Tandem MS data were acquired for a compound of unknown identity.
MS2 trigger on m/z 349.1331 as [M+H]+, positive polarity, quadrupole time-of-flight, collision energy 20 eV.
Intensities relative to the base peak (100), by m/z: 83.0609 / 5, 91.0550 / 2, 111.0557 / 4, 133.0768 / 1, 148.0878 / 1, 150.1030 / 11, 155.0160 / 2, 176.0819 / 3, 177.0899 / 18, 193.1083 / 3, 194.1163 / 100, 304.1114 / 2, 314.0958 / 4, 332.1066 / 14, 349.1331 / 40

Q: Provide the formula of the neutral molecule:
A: C16H20N4O3S
Q: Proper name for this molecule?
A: 3-methyl-N-[(2R,3R)-2-(1-methyl-1H-pyrazol-5-yl)-6-oxopiperidin-3-yl]benzene-1-sulfonamide
Q: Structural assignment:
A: Cc1cccc(S(=O)(=O)NC2CCC(=O)NC2c2ccnn2C)c1
